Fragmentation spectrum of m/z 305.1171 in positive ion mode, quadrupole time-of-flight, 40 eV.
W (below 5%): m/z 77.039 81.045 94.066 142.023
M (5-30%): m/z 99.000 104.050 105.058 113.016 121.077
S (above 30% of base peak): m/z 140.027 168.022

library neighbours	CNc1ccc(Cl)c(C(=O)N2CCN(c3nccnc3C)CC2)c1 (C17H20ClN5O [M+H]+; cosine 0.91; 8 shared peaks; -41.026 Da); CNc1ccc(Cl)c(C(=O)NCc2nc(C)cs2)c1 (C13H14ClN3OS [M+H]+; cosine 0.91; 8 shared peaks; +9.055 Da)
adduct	[M+H]+
formula	C15H17ClN4O
precursor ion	C15H18ClN4O+
rdbe	9
smiles	CNc1ccc(Cl)c(C(=O)N2CCCC2c2ccn[nH]2)c1
